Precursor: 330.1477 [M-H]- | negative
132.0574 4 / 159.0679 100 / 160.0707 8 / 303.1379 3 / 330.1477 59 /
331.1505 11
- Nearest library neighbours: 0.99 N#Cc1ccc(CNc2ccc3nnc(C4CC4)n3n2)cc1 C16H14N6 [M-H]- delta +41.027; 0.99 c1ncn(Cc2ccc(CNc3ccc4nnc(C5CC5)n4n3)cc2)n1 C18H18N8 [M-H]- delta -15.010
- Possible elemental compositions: C18H17N7 (+1.3 ppm), C11H23F2N3O6 (-1.6 ppm), C15H18FN7O (-2.1 ppm), C13H27ClFNO5 (-3.6 ppm), C9H25N5O6S (+7.3 ppm); 43 CHNOPSFCl formulas within 10 ppm
- Composition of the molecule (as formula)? C18H17N7
- Label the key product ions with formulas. 159.0679 C8H7N4-
- Inferred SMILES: c1cnn(-c2ccc(CNc3ccc4nnc(C5CC5)n4n3)cc2)c1
- Name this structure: 3-cyclopropyl-N-{[4-(1H-pyrazol-1-yl)phenyl]methyl}-[1,2,4]triazolo[4,3-b]pyridazin-6-amine
- Which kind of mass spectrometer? Bruker timsTOF Pro 2
- CE: 20 eV
- CCS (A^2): 188.3
